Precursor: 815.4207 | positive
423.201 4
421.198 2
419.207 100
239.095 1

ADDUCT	[2M+Na]+
FORMULA	C22H28N4O3
SMILES	COCCN1C(=O)CC(CNCc2cc3ccccc3o2)C1c1cnn(C)c1C
INSTRUMENT	Bruker timsTOF Pro 2
COLLISION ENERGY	40 eV
